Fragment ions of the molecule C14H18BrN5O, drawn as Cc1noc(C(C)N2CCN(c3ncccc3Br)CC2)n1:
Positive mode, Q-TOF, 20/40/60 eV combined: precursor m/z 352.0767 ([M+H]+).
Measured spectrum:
|Ion m/z|RelativeIntensity (%)|
|-----|-----|
|119.061|3.1|
|145.077|3.7|
|155.945|11.8|
|172.972|2.1|
|196.972|6.0|
|198.987|42.9|
|209.979|3.0|
|225.003|32.2|
|239.006|4.1|
|268.045|100.0|
